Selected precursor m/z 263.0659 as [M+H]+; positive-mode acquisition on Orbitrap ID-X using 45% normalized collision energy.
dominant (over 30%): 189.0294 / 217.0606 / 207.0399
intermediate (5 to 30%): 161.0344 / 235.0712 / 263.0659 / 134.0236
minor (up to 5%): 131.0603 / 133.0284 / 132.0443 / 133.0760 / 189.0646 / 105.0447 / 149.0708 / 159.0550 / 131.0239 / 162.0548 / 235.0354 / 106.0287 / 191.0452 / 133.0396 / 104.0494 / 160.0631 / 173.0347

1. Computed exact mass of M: 262.0590
2. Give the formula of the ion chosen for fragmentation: C12H11N2O5+
3. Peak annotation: 235.0712 C11H11N2O4+, 217.0606 C11H9N2O3+, 207.0399 C9H7N2O4+, 189.0294 C9H5N2O3+, 161.0344 C8H5N2O2+
4. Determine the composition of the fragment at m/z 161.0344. C8H5N2O2+
5. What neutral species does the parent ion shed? CO (carbon monoxide) to 235.0712; CH2O2 (formic acid (or H2O + CO)) to 217.0606
6. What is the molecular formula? C12H10N2O5
7. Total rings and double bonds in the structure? 9
8. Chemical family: Diazanaphthalenes / Benzodiazines
9. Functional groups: carboxylic acid; benzene ring
10. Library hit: cinoxacin
11. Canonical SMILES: n1(CC)nc(C(=O)O)c(=O)c2cc3c(cc21)OCO3
